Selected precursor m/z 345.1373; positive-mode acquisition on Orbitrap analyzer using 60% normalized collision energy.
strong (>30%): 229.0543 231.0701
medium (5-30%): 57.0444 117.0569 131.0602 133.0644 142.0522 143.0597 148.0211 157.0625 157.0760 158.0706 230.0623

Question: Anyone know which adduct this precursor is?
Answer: [M+H]+
Question: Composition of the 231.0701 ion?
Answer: C11H11N4S+
Question: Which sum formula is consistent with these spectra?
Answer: C17H20N4O2S
Question: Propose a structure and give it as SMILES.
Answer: C(CC)(Sc1nnc(-c2c[nH]c3ccccc23)n1C)C(=O)OCC
